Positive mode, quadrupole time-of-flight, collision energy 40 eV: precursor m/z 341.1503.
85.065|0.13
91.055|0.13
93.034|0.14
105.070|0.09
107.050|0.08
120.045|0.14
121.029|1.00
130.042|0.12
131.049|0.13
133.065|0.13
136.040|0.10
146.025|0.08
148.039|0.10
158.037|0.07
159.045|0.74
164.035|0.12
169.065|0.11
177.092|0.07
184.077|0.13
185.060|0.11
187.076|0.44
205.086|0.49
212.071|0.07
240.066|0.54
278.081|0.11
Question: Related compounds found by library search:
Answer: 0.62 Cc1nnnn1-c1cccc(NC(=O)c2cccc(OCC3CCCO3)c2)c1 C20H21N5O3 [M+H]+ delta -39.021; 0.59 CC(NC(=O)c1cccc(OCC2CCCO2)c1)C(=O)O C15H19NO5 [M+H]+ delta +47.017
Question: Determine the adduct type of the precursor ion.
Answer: [M+H]+
Question: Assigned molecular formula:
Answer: C19H20N2O4
Question: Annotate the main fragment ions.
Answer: 240.066 C14H10NO3+; 205.086 C12H13O3+; 187.076 C12H11O2+; 159.045 C10H7O2+; 133.065 C9H9O+; 121.029 C7H5O2+; 120.045 C7H6NO+; 93.034 C6H5O+
Question: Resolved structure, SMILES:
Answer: NC(=O)c1cccc(NC(=O)c2cccc(OCC3CCCO3)c2)c1
